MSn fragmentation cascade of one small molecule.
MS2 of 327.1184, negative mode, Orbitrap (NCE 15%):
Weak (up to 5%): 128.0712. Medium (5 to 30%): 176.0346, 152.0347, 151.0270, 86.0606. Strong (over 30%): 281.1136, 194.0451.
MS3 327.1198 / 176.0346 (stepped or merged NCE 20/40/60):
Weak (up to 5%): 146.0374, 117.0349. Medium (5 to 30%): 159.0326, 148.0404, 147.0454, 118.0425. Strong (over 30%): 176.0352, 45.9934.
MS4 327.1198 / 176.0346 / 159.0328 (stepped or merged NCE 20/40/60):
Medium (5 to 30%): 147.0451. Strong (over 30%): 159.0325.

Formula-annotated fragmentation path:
C14H19N2O7-, minus C5H13NO4 gives C9H6NO3-, minus HO gives C9H5NO2-
What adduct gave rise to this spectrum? [M+HCOO]-. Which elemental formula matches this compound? C13H18N2O5. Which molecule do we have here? Corynecin III. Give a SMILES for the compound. CC(C)C(=O)NC(CO)C(O)c1ccc([N+](=O)[O-])cc1.
